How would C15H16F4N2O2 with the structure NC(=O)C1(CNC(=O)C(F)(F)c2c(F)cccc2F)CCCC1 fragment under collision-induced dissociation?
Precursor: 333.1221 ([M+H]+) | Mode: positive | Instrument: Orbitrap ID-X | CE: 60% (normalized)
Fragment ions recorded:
strong (>30%): 79.0540 [C6H7+] 81.0697 [C6H9+] 160.0370 [C7H5F3N+] 163.0168 [C7H3F4+]
weak (<5%): 53.0384 [C4H5+] 127.0353 [C7H5F2+] 140.0307 192.0623
